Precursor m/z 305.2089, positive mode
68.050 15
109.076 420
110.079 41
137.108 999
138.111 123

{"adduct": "[M+H]+", "candidate_formulas": "C15H24N6O (+1.5 ppm), C12H25FN6O2 (-2.2 ppm), C13H29N4O2P (-3.9 ppm), C14H29ClN4O (-4.5 ppm), C17H33ClS (+8.1 ppm); 13 CHNOPSFCl formulas within 10 ppm", "formula": "C15H24N6O", "fragments": "137.108 C8H13N2+; 109.076 C6H9N2+", "smiles": "CCn1nc(C)c(CN2CCOC(c3nc(C)n[nH]3)C2)c1C", "name": "4-[(1-ethyl-3,5-dimethyl-1H-pyrazol-4-yl)methyl]-2-(3-methyl-1H-1,2,4-triazol-5-yl)morpholine", "instrument": "Bruker timsTOF Pro 2", "collision_energy": "40 eV", "ccs": "172.4"}
